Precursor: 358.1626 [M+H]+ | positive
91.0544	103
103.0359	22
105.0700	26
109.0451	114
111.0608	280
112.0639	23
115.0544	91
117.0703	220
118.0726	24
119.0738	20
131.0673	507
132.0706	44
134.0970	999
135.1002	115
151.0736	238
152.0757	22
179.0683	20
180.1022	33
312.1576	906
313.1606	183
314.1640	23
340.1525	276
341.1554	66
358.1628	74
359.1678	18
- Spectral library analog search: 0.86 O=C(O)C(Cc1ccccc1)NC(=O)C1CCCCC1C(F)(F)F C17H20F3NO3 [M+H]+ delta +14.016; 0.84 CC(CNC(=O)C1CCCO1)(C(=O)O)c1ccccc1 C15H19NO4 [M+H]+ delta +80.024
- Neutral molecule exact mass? 357.1552
- Formula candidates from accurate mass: C14H28ClNO7 (-0.3 ppm), C18H22F3NO3 (+0.4 ppm), C21H24FNOS (-2.6 ppm), C21H21F2NO2 (+3.6 ppm), C13H20F5N5O (-9.7 ppm); 60 CHNOPSFCl formulas within 10 ppm
- Identify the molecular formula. C18H22F3NO3
- Which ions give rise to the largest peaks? 312.1576 C17H21F3NO+, 134.0970 C9H12N+, 131.0673 C7H9F2+
- Candidate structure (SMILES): CC(CNC(=O)C1CCCC(C(F)(F)F)C1)(C(=O)O)c1ccccc1
- MS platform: Bruker timsTOF Pro 2
- Which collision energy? 20/40/60 eV combined
- Collision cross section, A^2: 176.8
